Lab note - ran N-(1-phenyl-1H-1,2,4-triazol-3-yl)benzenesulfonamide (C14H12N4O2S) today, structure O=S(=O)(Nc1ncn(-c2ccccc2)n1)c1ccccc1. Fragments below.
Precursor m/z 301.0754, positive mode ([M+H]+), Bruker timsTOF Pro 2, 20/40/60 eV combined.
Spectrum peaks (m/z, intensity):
[77.0390 <11> / 91.0421 <25> / 104.0499 <5> / 105.0450 <3> / 105.0572 <2> / 106.0527 <2> / 118.0532 <4> / 133.0640 <13> / 137.0173 <4> / 160.0750 <30> / 206.0843 <2> / 235.0987 <17> / 283.0652 <3> / 301.0761 <100>]
